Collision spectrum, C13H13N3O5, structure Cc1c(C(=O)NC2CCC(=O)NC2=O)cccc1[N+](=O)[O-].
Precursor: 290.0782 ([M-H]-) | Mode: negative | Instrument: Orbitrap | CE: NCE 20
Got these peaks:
abundant (> 30 %): 290.0775 | less abundant (5–30 %): 272.0671 / 219.0769 / 179.0456 / 82.0293 | low abundance (≤ 5 %): 153.0300 / 136.0398 / 128.0348 / 110.0242 / 41.9981
